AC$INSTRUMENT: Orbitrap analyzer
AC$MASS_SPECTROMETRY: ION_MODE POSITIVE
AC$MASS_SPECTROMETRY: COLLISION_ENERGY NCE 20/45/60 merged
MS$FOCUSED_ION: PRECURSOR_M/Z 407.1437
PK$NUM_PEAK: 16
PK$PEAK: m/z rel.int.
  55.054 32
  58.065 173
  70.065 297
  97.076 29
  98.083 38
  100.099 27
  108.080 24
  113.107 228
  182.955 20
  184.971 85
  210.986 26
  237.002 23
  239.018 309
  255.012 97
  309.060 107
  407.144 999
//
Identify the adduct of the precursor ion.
[M+H]+
Which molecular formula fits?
C19H27BrN4O
Present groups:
tertiary amine; aniline nitrogen; pyridine; piperidine; piperazine; aryl bromide; alkyne
Assigned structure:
CN1CCN(CC#CCOC2CCN(c3ccncc3Br)CC2)CC1
